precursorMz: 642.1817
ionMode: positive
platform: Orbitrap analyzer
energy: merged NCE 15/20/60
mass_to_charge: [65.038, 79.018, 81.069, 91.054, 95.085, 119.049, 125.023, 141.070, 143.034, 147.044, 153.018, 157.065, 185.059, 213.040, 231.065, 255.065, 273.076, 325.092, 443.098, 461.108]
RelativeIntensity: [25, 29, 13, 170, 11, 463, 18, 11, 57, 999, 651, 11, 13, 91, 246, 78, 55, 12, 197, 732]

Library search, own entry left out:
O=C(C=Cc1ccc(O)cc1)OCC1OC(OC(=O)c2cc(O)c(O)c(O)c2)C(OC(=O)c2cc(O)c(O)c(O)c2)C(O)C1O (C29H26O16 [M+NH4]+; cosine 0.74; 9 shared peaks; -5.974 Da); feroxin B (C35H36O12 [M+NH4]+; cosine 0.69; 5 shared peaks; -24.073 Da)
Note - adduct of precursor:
[M+NH4]+
neutral_monoisotopic_mass:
624.1479
Formulas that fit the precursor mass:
C31H28O14 (0.0 ppm), C30H32Cl2F6OS (+3.8 ppm), C23H38Cl2F3N4O2PS2 (-3.9 ppm); 546 CHNOPSFCl formulas within 5 ppm
Which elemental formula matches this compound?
C31H28O14
Write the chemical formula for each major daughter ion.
461.108 C22H21O11+, 153.018 C7H5O4+, 147.044 C9H7O2+
Identify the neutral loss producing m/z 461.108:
C9H11NO3
Key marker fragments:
147.044 = coumaroyl acylium; 91.054 = benzyl/tropylium
Proposed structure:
O=C(C=Cc1ccc(O)cc1)OCC1OC(OC(=O)c2cc(O)c(O)c(O)c2)C(OC(=O)C=Cc2ccc(O)cc2)C(O)C1O
